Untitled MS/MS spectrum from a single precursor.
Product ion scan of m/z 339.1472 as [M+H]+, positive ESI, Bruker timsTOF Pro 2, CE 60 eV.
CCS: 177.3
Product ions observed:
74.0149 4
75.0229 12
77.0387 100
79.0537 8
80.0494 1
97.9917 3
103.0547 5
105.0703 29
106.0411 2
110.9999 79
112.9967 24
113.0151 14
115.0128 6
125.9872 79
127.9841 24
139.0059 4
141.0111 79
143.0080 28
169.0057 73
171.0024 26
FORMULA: C17H23ClN2O3
SMILES: COc1cc(C(=O)N2CCCN(C(=O)C(C)C)CC2)ccc1Cl
